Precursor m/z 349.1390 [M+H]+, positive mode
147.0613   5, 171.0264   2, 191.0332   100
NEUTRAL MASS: 348.1308
FORMULA: C18H21FN2O2S
FRAGMENTS: 191.0332 C11H8FS+
SMILES: O=C(CN1CCCC(O)C1)NC(c1ccc(F)cc1)c1cccs1
INSTRUMENT: Bruker timsTOF Pro 2
COLLISION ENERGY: 40 eV
CCS: 188.1
